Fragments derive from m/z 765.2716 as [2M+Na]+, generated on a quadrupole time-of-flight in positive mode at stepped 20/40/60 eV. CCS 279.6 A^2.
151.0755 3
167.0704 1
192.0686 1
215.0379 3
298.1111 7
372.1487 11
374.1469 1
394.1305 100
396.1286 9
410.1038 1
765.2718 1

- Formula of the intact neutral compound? C17H25NO6S
- Proposed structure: CCOC(=O)C1CCCCN1S(=O)(=O)c1cc(OC)c(OC)cc1C
